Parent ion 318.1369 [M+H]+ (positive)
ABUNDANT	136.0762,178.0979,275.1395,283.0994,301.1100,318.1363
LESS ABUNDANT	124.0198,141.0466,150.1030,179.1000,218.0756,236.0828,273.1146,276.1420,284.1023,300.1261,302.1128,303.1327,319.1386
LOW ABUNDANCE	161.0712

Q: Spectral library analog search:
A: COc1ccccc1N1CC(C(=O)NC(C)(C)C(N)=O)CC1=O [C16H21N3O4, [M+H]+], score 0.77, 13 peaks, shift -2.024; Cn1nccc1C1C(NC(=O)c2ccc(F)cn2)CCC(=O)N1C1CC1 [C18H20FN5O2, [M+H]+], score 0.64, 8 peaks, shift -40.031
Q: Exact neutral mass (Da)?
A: 317.1288
Q: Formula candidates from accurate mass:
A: C15H16FN5O2 (+2.6 ppm), C14H21ClFN3O2 (-3.2 ppm), C11H21F2NO7 (+3.2 ppm), C9H18F3N5O4 (-4.6 ppm), C10H14F3N9 (-8.8 ppm); 42 CHNOPSFCl formulas within 10 ppm
Q: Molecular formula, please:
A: C15H16FN5O2
Q: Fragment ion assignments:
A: 301.1100 C15H14FN4O2+; 283.0994 C15H12FN4O+; 273.1146 C14H14FN4O+; 236.0828 C11H11FN3O2+; 178.0979 C9H12N3O+; 150.1030 C8H12N3+; 141.0466 C6H6FN2O+; 124.0198 C6H3FNO+
Q: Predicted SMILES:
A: Cn1nccc1C1NC(=O)CCC1NC(=O)c1ccc(F)cn1
Q: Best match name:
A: 5-fluoro-N-[(2R,3R)-2-(1-methyl-1H-pyrazol-5-yl)-6-oxopiperidin-3-yl]pyridine-2-carboxamide
Q: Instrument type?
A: Bruker timsTOF Pro 2
Q: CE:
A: 20 eV
Q: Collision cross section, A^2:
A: 174.9
